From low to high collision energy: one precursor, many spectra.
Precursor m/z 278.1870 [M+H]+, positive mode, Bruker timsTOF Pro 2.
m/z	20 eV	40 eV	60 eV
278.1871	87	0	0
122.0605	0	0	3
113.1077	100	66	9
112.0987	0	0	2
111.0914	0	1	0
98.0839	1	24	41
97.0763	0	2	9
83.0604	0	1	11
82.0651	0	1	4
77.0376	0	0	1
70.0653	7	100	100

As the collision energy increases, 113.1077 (C6H13N2+) gives way to 70.0653 (C4H8N+) as the dominant ion.
fragments: 113.1077 C6H13N2+, 98.0839 C5H10N2+, 83.0604 C4H7N2+, 70.0653 C4H8N+
formula: C15H23N3O2
smiles: CCOc1ccc(NC(=O)CN2CCN(C)CC2)cc1
name: N-(4-ethoxyphenyl)-2-(4-methylpiperazin-1-yl)acetamide
